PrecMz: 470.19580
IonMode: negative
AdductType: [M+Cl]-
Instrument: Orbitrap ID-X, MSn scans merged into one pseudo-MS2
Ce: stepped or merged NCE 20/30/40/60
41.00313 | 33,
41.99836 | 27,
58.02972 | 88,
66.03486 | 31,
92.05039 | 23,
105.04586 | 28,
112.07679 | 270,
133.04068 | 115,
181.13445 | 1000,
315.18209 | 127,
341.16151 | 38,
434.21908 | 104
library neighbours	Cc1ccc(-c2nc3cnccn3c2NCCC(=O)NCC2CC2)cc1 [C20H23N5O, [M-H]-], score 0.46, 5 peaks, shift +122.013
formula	C24H29N5O3
precursor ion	C24H29ClN5O3-
fragments	434.21908 C24H28N5O3-, 315.18209 C17H23N4O2-, 181.13445 C10H17N2O-, 133.04068 C7H5N2O-, 112.07679 C6H10NO-
neutral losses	ClH (hydrogen chloride) to 434.21908
diagnostic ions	41.99836 = cyanate
rdbe	13
groups	amide; urea; benzene ring; piperidine
smiles	O=C(Nc1ccccc1)Nc1ccc(NC(=O)N2CCCC(C(=O)NCC3CC3)C2)cc1
name	N3-(CYCLOPROPYLMETHYL)-N1-{4-[(PHENYLCARBAMOYL)AMINO]PHENYL}PIPERIDINE-1,3-DICARBOXAMIDE
